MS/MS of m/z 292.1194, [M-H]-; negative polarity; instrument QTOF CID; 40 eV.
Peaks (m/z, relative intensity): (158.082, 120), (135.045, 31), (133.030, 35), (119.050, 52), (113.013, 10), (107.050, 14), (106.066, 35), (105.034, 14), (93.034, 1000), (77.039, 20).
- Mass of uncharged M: 293.1263
- State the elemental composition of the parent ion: C15H18NO5-
- Assign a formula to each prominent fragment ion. 158.082 C7H12NO3-; 133.030 C8H5O2-; 119.050 C8H7O-; 106.066 C7H8N-; 93.034 C6H5O-
- Lost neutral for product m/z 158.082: C8H6O2
- Assigned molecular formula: C15H19NO5
- What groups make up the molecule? carboxylic acid; amide; benzene ring
- Top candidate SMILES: O=C(O)CN(C(=O)COc1ccccc1)C1CCOCC1
